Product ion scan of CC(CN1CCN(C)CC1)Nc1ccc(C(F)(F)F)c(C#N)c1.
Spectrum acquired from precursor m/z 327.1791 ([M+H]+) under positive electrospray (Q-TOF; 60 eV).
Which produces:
abundant (30-100%) at m/z 70.065 [C4H8N+]	97.076 [C5H9N2+]	98.084 [C5H10N2+]	98.097 [C6H12N+]	152.031 [C8H4F2N+]	159.036	179.042 [C9H5F2N2+].
less abundant (5-30%) at m/z 83.061 [C4H7N2+]	84.081 [C5H10N+]	111.092 [C6H11N2+]	112.099 [C6H12N2+]	125.020 [C7H3F2+]	126.115 [C7H14N2+]	132.025 [C8H3FN+]	141.139 [C8H17N2+]	207.074 [C11H9F2N2+].
